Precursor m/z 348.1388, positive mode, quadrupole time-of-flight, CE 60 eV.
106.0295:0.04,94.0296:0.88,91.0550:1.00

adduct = [M+H]+
neutral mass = 347.1304
formula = C17H21N3O3S
fragments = 106.0295 C6H4NO+; 94.0296 C5H4NO+; 91.0550 C7H7+
smiles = C1CC(NC(=O)c2cc[nH]c2)CCN1S(=O)(=O)Cc1ccccc1
name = N-(1-phenylmethanesulfonylpiperidin-4-yl)-1H-pyrrole-3-carboxamide
